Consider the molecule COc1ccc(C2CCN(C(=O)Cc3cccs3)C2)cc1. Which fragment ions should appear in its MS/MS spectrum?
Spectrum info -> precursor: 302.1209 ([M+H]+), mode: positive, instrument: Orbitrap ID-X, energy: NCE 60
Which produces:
high, over 30%: m/z 46.995 62.018 91.054 [C7H7+] 97.010 [C5H5S+] 161.096 [C11H13O+]
mid, 5 to 30%: m/z 45.987 61.010 105.069 [C8H9+] 119.048 [C8H7O+] 121.064 [C8H9O+] 129.069 [C10H9+] 146.072 [C10H10O+] 175.097
